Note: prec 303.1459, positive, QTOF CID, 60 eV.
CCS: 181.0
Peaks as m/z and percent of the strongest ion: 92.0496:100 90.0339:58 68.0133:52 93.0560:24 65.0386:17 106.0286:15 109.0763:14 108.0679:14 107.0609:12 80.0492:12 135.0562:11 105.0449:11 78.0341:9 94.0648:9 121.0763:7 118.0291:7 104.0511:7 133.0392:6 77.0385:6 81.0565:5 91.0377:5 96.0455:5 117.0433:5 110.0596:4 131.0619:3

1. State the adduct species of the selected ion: [M+H]+
2. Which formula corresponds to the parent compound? C15H18N4O3
3. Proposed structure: CNC(=O)Nc1cccc(NC(=O)c2cc(C(C)C)no2)c1
